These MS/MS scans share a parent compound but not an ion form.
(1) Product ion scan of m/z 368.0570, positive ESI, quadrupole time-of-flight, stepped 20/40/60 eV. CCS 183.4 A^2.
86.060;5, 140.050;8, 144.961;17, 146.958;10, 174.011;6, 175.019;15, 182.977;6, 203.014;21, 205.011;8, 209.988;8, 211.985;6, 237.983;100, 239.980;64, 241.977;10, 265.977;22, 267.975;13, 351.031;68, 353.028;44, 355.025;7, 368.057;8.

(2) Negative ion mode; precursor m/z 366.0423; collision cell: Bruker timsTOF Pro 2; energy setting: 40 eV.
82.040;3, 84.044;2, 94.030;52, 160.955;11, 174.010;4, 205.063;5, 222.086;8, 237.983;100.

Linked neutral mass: 367.0497 from 368.0570 as [M+H]+, 367.0496 from 366.0423 as [M-H]-
Which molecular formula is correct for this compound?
C16H15Cl2N3O3
Annotate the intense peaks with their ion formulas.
from the [M+H]+ precursor, 351.031 C16H13Cl2N2O3+, 265.977 C12H6Cl2NO2+, 237.983 C11H6Cl2NO+, 209.988 C10H6Cl2N+, 144.961 C6H3Cl2+
Deduced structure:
NC(=O)CCCNC(=O)c1cccc(Oc2ccc(Cl)c(Cl)c2)n1
Compound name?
4-{[6-(3,4-dichlorophenoxy)pyridin-2-yl]formamido}butanamide
